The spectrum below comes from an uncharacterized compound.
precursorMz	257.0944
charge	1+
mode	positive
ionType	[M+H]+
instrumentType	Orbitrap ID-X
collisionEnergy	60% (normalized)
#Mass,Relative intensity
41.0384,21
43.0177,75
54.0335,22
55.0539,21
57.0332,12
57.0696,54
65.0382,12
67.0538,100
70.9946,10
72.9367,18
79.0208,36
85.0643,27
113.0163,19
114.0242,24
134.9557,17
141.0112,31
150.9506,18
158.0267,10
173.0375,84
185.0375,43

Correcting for [M+H]+, the parent compound comes out at 257.0944 - 1.0073 = 256.0871 Da.
Considering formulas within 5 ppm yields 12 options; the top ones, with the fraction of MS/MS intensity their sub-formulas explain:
C6H17ClN6OS -0.7 ppm, 82%
C10H18ClFO4 -2.5 ppm, 59%
C11H16N2O3S -4.1 ppm, 92%
C11H16N2O3S was retained as the molecular formula: -4.1 ppm, RDBE 5, best fragment agreement.
Peak-by-peak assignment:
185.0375 C7H9N2O2S+, loss of C4H8O
173.0375 C6H9N2O2S+, loss of C5H8O
67.0538 C5H7+, loss of C6H10N2O3S
57.0696 C4H9+, loss of C7H8N2O3S; butyl cation
43.0177 C2H3O+, loss of C9H14N2O2S
Substructure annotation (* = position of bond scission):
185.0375 *CNc1nc(C)c(C(=O)OC)s1
173.0375 *Nc1nc(C)c(C(=O)OC)s1
Solution: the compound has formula C11H16N2O3S and SMILES O=C(OC)c1sc(NCC2CCCO2)nc1C.
